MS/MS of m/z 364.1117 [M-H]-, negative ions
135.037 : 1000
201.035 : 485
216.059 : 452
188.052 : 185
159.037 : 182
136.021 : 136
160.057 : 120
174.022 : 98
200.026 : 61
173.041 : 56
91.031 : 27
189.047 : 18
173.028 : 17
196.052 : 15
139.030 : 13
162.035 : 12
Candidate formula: C17H17F2N3O4
Main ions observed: 159.037 C9H4FN2-
Structure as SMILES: Cn1cc(C(=O)N2CCC(O)(C(=O)O)CC2)c(-c2ccc(F)cc2F)n1
Instrument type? Bruker timsTOF Pro 2
Which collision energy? 60 eV
Collision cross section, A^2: 190.1
